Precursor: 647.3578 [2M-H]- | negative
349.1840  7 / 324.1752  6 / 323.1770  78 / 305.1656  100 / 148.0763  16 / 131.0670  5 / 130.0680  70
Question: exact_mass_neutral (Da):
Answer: 324.1838
Question: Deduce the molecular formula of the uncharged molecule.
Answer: C20H24N2O2
Question: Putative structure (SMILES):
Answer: Cc1ccc(CCNC(=O)NC2c3ccccc3CC2O)c(C)c1
Question: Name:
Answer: 1-[2-(2,4-dimethylphenyl)ethyl]-3-[(1S,2R)-2-hydroxy-2,3-dihydro-1H-inden-1-yl]urea
Question: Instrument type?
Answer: Bruker timsTOF Pro 2
Question: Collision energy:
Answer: 20/40/60 eV combined
